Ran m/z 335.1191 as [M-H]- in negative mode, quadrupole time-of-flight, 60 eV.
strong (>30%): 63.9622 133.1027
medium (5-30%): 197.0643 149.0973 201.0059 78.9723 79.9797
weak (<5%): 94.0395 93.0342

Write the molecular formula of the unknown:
C15H20N4O3S
Top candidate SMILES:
Cc1cc(C)c(C)c(S(=O)(=O)Nc2cnn(CC(N)=O)c2)c1C
